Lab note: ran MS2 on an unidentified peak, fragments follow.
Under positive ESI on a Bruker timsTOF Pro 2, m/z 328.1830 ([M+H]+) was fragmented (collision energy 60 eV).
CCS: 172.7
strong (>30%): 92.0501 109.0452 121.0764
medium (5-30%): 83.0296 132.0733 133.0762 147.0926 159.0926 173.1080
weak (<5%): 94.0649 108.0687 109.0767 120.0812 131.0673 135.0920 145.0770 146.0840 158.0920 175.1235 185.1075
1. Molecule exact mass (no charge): 327.1747
2. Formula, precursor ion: C19H23FN3O+
3. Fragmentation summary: 175.1235 C11H15N2+, 146.0840 C9H10N2+, 133.0762 C8H9N2+, 121.0764 C7H9N2+, 109.0452 C7H6F+
4. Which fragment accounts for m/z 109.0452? C7H6F+
5. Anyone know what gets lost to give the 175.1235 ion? C8H8FNO
6. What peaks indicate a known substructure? 109.0452 = fluorobenzyl
7. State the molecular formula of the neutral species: C19H22FN3O
8. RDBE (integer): 10
9. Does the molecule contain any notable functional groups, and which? amide; benzene ring; pyridine; piperidine; aryl fluoride
10. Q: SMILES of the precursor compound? Cc1cccc(N2CCC(C(=O)NCc3ccc(F)cc3)CC2)n1
11. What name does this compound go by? N-[(4-fluorophenyl)methyl]-1-(6-methylpyridin-2-yl)piperidine-4-carboxamide
